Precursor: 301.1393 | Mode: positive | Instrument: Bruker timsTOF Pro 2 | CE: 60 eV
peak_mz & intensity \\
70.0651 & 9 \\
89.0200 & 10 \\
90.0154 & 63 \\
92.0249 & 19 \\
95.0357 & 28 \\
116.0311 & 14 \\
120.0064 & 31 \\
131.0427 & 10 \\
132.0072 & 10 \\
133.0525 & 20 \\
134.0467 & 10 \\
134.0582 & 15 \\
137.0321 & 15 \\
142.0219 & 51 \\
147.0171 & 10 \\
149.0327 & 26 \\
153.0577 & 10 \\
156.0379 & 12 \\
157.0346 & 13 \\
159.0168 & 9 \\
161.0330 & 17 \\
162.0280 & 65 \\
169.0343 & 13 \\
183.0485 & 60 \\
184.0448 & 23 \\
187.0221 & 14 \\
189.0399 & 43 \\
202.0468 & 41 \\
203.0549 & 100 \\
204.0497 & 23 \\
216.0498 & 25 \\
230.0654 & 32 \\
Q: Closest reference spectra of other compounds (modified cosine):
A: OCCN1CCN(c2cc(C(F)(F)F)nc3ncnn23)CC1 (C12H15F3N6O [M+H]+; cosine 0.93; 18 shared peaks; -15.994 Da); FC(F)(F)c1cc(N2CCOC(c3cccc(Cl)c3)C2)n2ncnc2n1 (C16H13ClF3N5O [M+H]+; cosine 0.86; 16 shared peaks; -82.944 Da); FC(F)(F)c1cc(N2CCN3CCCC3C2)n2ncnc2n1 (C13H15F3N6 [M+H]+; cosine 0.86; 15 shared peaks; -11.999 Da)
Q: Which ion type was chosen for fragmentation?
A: [M+H]+
Q: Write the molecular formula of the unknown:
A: C12H15F3N6
Q: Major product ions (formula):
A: 230.0654 C8H7F3N5+, 216.0498 C7H5F3N5+, 189.0399 C6H4F3N4+
Q: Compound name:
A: 1-ethyl-4-[5-(trifluoromethyl)-[1,2,4]triazolo[1,5-a]pyrimidin-7-yl]piperazine
Q: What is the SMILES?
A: C(C)N1CCN(c2cc(C(F)(F)F)nc3ncnn23)CC1
